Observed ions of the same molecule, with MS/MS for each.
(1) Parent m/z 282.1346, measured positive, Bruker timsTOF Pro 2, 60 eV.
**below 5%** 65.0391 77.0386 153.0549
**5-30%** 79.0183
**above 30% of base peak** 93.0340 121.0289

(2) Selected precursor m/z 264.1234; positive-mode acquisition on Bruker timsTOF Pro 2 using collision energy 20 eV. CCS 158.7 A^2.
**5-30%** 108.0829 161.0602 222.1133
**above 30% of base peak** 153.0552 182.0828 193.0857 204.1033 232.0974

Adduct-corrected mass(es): 281.1273 from 282.1346 as [M+H]+; 281.1267 from 264.1234 as [M+H-H2O]+.
Formula: C14H19NO5
Fragments: from the [M+H-H2O]+ precursor, 232.0974 C13H14NO3+; 204.1033 C12H14NO2+; 193.0857 C11H13O3+; 182.0828 C9H12NO3+; 153.0552 C8H9O3+
Smiles: COC(=O)c1cc(CN(C)C(=O)C2(CO)CC2)oc1C
